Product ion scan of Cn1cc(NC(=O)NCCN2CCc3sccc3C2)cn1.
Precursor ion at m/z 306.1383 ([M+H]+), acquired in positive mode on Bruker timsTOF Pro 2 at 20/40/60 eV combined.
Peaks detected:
tall (above 30% of base peak): [306.1394 [C14H20N5OS+] / 183.0960 [C9H15N2S+] / 167.0936 [C7H11N4O+]]
medium (5-30%): [209.0759 [C10H13N2OS+] / 196.1203 [C8H14N5O+] / 166.0697 [C9H12NS+] / 124.0514 [C5H6N3O+] / 96.0563 [C4H6N3+]]
short (below 5%): [99.0561 [C4H7N2O+] / 73.0767 [C3H9N2+]]
Ion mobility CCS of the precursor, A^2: 176.2
